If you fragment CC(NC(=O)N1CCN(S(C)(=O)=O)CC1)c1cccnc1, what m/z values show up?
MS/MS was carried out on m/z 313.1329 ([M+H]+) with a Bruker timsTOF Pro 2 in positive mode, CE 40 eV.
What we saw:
[(85.0759,8); (86.0835,6); (87.0917,9); (106.0529,4); (106.0653,30); (134.0478,6); (149.0714,100); (165.0695,8)]
